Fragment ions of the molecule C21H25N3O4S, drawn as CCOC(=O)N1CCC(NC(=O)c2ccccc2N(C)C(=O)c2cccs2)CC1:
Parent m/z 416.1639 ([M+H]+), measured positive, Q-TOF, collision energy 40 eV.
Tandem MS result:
(84.0811 3) [C5H10N+] (110.9904 84) [C5H3OS+] (112.9859 4) (124.0221 2) [C6H6NS+] (128.0714 4) [C6H10NO2+] (244.0435 100) [C13H10NO2S+] (246.0424 7)
